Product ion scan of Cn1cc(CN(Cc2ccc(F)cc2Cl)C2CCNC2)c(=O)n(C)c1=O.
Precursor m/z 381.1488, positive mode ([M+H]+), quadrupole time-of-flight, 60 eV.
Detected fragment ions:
96.045;100 | 143.007;6 [C7H5ClF+] | 153.066;17 [C7H9N2O2+]
Collision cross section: 178.7
